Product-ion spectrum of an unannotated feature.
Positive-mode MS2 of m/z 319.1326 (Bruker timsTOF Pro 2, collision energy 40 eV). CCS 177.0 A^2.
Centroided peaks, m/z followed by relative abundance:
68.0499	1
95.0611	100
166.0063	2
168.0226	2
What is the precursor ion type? [M+H]+
exact_mass_neutral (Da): 318.1247
Formula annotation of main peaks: 95.0611 C5H7N2+
Formula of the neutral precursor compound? C16H19ClN4O
Index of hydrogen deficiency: 9
Give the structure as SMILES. Cn1cncc1CNc1ccc(Cl)cc1C(=O)N1CCCC1
